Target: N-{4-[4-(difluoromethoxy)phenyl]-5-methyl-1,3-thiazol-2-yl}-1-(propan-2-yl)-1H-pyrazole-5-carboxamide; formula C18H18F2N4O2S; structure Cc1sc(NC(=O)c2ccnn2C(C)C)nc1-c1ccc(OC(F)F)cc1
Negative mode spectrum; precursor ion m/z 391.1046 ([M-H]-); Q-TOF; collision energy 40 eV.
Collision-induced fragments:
177.079|999 391.106|247 [C18H17F2N4O2S-] 349.059|199 [C15H11F2N4O2S-] 135.031|180 255.041|74 [C11H9F2N2OS-] 231.023|41 [C11H7N2O2S-] 228.030|37 [C10H8F2NOS-] 67.030|24 [C3H3N2-] 279.041|23
